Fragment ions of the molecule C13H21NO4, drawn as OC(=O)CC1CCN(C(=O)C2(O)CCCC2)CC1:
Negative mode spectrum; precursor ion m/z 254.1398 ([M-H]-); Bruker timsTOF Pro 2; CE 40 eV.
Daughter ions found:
HIGH	81.0344, 83.0502, 142.0880
MID	128.0714, 140.0720
LOW	96.0805
